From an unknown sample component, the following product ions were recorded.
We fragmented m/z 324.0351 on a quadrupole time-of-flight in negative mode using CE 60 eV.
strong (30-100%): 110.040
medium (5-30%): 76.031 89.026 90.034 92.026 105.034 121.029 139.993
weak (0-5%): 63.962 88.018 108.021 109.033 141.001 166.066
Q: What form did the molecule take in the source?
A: [M-H]-
Q: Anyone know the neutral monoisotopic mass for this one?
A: 325.0420
Q: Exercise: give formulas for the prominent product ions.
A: 139.993 C6H4O2S-; 121.029 C7H5O2-; 110.040 C6H5FN-; 90.034 C6H4N-; 76.031 C6H4-
Q: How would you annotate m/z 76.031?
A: C6H4-
Q: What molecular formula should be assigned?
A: C14H12FNO5S
Q: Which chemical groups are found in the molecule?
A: carboxylic acid, methoxy, aniline nitrogen, sulfonamide, benzene ring, aryl fluoride
Q: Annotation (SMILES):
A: COc1ccc(S(=O)(=O)Nc2ccccc2F)cc1C(=O)O
